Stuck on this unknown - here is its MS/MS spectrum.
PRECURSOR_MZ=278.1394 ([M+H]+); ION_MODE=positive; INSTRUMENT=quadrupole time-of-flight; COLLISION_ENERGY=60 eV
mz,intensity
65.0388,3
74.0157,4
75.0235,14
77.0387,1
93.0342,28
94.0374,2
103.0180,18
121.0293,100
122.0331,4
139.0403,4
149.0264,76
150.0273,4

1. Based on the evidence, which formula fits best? C15H19NO4
2. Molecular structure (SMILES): CCOC1CCN(C(=O)c2ccc(C(=O)O)cc2)CC1
